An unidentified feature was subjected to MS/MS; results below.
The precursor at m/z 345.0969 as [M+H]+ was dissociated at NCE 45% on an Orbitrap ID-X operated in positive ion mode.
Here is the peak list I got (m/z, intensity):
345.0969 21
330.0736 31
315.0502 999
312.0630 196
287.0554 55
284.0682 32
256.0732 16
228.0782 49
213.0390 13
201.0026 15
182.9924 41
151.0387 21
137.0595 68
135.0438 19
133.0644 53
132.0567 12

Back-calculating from [M+H]+, 345.0969 - 1.0073 yields a neutral mass of 344.0896 Da.
Within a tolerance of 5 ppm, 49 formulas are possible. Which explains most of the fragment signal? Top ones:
C18H16O7 +0.1 ppm, 97%
C16H18F2O4S +0.7 ppm, 96%
C9H18F2N6O2S2 -1.3 ppm, 92%
Preferred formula C18H16O7 -- +0.1 ppm, RDBE 11, strongest fragment support.
MS2 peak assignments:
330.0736 C17H14O7+, loss of a methyl radical (CH3)
315.0502 C16H11O7+, loss of C2H6
312.0630 C17H12O6+, loss of CH5O
287.0554 C15H11O6+, loss of C3H6O
284.0682 C16H12O5+, loss of C2H5O2
NP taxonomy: Shikimates and Phenylpropanoids; Flavonoids
The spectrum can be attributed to Nevadensin, C18H16O7, COc1ccc(-c2cc(=O)c3c(O)c(OC)c(O)c(OC)c3o2)cc1.
